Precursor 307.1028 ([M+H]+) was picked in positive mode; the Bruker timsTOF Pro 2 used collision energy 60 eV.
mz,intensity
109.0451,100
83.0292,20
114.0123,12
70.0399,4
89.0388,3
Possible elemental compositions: C8H14F4N4O4 (+1.3 ppm), C14H15FN4OS (+1.5 ppm), C13H17ClF2N2O2 (+2.8 ppm), C13H14N4O5 (-2.9 ppm), C15H24Cl2S (-6.7 ppm); 52 CHNOPSFCl formulas within 10 ppm. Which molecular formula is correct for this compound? C14H15FN4OS. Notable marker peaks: 109.0451 = fluorobenzyl. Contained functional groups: amide; thioether; benzene ring; aryl fluoride. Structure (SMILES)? C(Sc1nnc[nH]1)C(=O)N(Cc1ccccc1F)C1CC1.
